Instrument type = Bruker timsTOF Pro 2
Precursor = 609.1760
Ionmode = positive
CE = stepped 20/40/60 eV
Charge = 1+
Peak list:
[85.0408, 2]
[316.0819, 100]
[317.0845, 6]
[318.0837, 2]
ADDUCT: [2M+Na]+
FORMULA: C14H16ClN3O2
SMILES: C1CCN(C(=O)c2ccc(Cl)o2)CC1c1cc(C)[nH]n1
